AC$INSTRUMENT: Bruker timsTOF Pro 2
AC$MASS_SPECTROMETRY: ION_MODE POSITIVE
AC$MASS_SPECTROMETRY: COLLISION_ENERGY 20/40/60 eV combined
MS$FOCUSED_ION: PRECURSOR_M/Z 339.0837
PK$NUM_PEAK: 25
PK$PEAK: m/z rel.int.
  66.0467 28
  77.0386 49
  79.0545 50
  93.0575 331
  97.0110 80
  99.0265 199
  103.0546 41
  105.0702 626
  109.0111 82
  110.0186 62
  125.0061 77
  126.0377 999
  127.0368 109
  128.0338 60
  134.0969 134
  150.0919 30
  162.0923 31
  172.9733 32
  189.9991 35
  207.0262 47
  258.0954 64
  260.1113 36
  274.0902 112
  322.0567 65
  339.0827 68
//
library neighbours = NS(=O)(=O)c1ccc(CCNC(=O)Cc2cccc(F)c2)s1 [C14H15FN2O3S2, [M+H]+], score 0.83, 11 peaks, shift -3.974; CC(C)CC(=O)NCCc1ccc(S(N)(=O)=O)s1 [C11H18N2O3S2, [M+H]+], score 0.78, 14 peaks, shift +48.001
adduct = [M+H]+
candidate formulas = C15H18N2O3S2 (+1.6 ppm), C12H19FN2O4S2 (-1.8 ppm), C17H17Cl2FN2 (+3.4 ppm), C8H18F3N4O3PS (-7.4 ppm); 109 CHNOPSFCl formulas within 10 ppm
formula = C15H18N2O3S2
precursor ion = C15H19N2O3S2+
fragments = 134.0969 C9H12N+; 126.0377 C6H8NS+; 109.0111 C6H5S+; 105.0702 C8H9+; 99.0265 C5H7S+
diagnostic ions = 77.0386 = phenyl
smiles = Cc1ccc(CC(=O)NCCc2ccc(S(N)(=O)=O)s2)cc1
